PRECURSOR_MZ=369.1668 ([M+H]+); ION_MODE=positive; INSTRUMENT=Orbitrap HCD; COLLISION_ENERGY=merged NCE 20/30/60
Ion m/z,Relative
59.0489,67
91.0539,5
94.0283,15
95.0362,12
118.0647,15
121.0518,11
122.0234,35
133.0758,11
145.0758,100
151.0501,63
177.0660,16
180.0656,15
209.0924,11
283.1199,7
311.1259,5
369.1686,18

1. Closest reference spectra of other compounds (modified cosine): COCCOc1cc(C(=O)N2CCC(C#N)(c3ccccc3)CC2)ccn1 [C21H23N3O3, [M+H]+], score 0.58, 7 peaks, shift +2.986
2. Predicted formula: C18H20N6O3
3. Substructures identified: amide; methoxy; benzene ring; pyridine
4. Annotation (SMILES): COCCOc1cc(C(=O)NCc2nnnn2-c2ccc(C)cc2)ccn1
